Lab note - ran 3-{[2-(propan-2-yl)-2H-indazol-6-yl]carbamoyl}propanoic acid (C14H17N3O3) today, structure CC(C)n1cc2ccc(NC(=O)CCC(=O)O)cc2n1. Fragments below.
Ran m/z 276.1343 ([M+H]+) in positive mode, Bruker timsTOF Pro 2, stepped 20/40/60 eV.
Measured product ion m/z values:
(107.0607,0.099)
(117.0458,0.115) = C7H5N2+
(132.0563,0.212) = C7H6N3+
(134.0719,0.571) = C7H8N3+
(170.0720,0.111) = C10H8N3+
(216.0777,0.484) = C11H10N3O2+
(234.0883,0.537) = C11H12N3O3+
(276.1349,1.000) = C14H18N3O3+
